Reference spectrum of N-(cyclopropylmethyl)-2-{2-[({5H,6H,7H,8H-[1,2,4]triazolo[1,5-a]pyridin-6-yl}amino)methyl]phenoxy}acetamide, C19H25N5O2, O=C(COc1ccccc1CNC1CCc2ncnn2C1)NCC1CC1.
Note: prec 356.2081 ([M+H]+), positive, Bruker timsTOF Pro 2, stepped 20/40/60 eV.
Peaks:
356.208|100 <C19H26N5O2+>
164.071|97 <C9H10NO2+>
218.118|56 <C13H16NO2+>
107.050|20 <C7H7O+>
146.061|9 <C9H8NO+>
91.055|7 <C7H7+>
118.066|5 <C8H8N+>
119.050|4 <C8H7O+>
135.045|3 <C8H7O2+>
